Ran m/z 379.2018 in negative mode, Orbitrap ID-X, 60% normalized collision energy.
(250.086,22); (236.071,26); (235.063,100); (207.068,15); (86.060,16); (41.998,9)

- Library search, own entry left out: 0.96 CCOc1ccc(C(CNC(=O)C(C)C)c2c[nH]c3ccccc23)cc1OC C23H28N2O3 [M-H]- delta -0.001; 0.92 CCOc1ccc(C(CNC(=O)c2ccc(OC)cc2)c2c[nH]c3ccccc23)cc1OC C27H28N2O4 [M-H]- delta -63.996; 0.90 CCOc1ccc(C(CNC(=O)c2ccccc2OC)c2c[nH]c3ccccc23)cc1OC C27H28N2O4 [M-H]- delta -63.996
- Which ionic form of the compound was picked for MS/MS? [M-H]-
- Which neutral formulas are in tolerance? C18H28F4N2O2 (+1.0 ppm), C13H26F2N8O3 (-1.4 ppm), C16H25FN8O2 (+1.6 ppm), C23H28N2O3 (-2.4 ppm); 27 CHNOPSFCl formulas within 5 ppm
- What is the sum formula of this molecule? C23H28N2O3
- Label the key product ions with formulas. 250.086 C16H12NO2-, 86.060 C4H8NO-, 41.998 CNO-
- The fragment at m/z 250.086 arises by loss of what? C7H15NO
- Predicted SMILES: [nH]1cc(C(CNC(=O)CCC)c2ccc(OCC)c(OC)c2)c2ccccc12
- Which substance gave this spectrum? N-[2-(4-ethoxy-3-methoxyphenyl)-2-(1H-indol-3-yl)ethyl]butanamide
